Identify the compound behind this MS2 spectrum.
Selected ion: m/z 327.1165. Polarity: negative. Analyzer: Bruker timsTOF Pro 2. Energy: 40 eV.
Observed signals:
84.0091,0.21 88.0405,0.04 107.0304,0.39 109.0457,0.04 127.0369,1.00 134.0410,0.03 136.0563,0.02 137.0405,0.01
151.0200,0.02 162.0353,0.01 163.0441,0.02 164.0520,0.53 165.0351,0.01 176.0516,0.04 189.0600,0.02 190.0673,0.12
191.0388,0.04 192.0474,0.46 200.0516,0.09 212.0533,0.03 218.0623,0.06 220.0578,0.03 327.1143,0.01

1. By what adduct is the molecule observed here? [M-H]-
2. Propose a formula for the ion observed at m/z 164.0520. C9H7FNO-
3. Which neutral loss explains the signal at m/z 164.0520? C6H10FNO3
4. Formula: C15H18F2N2O4
5. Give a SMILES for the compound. Cc1cc(F)c(C(=O)N2CC(O)C(N(C)CC(=O)O)C2)cc1F
